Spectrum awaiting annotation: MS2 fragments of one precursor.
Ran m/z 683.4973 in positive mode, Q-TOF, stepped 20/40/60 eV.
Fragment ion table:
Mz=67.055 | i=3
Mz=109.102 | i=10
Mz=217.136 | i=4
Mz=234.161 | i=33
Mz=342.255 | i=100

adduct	[2M+H]+
precursor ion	C42H63N6O2+
fragments	342.255 C21H32N3O+, 234.161 C13H20N3O+, 109.102 C8H13+, 67.055 C5H7+
formula	C21H31N3O
smiles	CCN1CCN(c2ccc(C(=O)NC(C)(C3CC3)C3CC3)cc2)CC1
